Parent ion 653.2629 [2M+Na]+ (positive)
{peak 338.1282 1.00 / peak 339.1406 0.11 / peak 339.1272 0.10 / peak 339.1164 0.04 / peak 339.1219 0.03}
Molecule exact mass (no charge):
315.1383
Neutral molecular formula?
C17H18FN3O2
Double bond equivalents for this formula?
10
Instrument:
Bruker timsTOF Pro 2
Energy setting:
20 eV
CCS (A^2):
266.5
